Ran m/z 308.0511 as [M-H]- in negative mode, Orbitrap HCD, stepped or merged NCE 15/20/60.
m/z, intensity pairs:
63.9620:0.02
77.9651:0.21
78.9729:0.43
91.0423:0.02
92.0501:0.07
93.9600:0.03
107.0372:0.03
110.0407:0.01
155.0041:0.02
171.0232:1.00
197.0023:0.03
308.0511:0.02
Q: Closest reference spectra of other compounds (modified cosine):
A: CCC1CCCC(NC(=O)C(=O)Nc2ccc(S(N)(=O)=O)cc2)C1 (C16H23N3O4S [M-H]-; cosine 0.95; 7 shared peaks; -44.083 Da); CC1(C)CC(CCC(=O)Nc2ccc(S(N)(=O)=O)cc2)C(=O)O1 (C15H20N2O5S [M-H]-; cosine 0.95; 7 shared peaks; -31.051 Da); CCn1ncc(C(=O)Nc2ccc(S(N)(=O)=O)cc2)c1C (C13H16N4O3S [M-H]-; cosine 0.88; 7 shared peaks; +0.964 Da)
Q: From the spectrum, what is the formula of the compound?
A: C13H12FN3O3S
Q: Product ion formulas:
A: 171.0232 C6H7N2O2S-; 92.0501 C6H6N-; 78.9729 HNO2S-; 77.9651 NO2S-
Q: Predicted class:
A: Benzenesulfonamides
Q: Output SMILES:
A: NS(=O)(=O)c1ccc(NC(=O)Nc2ccc(F)cc2)cc1
